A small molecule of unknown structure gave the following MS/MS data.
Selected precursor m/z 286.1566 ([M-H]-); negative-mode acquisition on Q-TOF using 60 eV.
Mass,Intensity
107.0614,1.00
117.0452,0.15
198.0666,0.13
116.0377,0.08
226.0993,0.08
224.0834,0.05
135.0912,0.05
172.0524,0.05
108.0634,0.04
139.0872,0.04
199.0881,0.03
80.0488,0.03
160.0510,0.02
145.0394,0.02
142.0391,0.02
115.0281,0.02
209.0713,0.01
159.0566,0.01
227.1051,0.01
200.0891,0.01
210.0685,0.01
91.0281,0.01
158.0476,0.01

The [M-H]- assignment implies a neutral mass of 286.1566 + 1.0073 = 287.1639 Da.
Only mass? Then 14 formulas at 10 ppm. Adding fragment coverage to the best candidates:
C9H21N9S -0.6 ppm, 85%
C16H21N3O2 +1.7 ppm, 91%
C11H22ClN7 +4.7 ppm, 80%
C9H18FN9O +7.1 ppm, 89%
C16H21N3O2 (+1.7 ppm, RDBE 8) gives the best fit to the product ions.
Main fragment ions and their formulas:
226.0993 C13H12N3O-, loss of C3H8O
224.0834 C13H10N3O-, loss of C3H10O
199.0881 C12H11N2O-, loss of C4H9NO
198.0666 C11H8N3O-, loss of C5H12O
172.0524 C9H6N3O-, loss of C7H14O
117.0452 C7H5N2-, loss of C9H15NO2
116.0377 C7H4N2-, loss of C9H16NO2
Assigned: 2-({[1-(2-methoxyethyl)cyclobutyl]methyl}amino)-3,4-dihydroquinazolin-4-one / C16H21N3O2 / c12ccccc1nc(NCC1(CCOC)CCC1)[nH]c2=O
